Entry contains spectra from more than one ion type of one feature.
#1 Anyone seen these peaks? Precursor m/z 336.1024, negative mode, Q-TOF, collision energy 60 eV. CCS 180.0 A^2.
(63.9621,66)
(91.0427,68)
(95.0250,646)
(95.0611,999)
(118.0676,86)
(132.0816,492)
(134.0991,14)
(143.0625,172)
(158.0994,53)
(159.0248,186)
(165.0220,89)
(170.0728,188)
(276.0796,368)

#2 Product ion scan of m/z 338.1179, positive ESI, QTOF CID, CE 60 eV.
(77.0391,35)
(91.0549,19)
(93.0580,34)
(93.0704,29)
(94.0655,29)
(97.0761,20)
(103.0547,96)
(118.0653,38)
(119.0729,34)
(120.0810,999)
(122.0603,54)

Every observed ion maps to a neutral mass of 337.1097 from 336.1024 as [M-H]-, 337.1106 from 338.1179 as [M+H]+.
Elemental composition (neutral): C15H19N3O4S. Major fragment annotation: from the [M-H]- precursor, 276.0796 C13H14N3O2S-; 132.0816 C9H10N-; 118.0676 C8H8N-; 95.0611 C5H7N2-; 91.0427 C6H5N-. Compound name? 3-[4-(1,2-dimethyl-1H-imidazole-4-sulfonamido)phenyl]butanoic acid. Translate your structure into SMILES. Cc1nc(S(=O)(=O)Nc2ccc(C(C)CC(=O)O)cc2)cn1C.
